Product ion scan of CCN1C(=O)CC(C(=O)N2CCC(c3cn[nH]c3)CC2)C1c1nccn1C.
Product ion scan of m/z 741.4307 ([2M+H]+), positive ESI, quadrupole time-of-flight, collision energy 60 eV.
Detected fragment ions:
dominant [> 30 %]	138.103 [C7H12N3+], 178.098 [C9H12N3O+], 220.109 [C11H14N3O2+], 371.220 [C19H27N6O2+]
intermediate [5–30 %]	121.077 [C7H9N2+], 176.118 [C10H14N3+], 289.167 [C15H21N4O2+], 326.163 [C17H20N5O2+]
minor [≤ 5 %]	150.067 [C7H8N3O+]
Collision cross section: 271.5
